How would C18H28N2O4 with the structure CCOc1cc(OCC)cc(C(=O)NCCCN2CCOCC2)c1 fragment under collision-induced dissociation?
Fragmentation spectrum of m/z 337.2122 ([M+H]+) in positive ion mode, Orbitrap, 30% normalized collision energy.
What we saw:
- Intense [30-100%]: 250.144 [C14H20NO3+]
- Moderate [5-30%]: 134.096 [C9H12N+] / 193.086 [C11H13O3+] / 337.212 [C18H29N2O4+]
